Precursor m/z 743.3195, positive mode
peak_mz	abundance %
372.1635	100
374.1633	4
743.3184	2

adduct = [2M+H]+
neutral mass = 371.1555
formula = C21H25NO3S
fragments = 372.1635 C21H26NO3S+
rdbe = 10
instrument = Bruker timsTOF Pro 2
collision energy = 20 eV
ccs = 260.0
